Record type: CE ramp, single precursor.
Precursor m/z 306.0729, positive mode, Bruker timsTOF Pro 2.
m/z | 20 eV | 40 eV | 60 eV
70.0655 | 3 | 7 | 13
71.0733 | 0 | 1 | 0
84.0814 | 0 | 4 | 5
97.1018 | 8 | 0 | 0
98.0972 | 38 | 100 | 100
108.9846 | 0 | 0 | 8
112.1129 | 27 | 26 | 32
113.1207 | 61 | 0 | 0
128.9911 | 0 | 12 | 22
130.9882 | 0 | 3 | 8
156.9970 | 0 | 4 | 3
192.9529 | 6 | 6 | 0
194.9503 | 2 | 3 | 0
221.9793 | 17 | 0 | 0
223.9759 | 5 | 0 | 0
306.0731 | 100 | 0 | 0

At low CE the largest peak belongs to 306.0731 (C13H18ClFNO2S+); by high CE, 98.0972 (C6H12N+) is largest.
ADDUCT: [M+H]+
FORMULA: C13H17ClFNO2S
SMILES: CC1CC(C)CN(S(=O)(=O)c2ccc(F)c(Cl)c2)C1
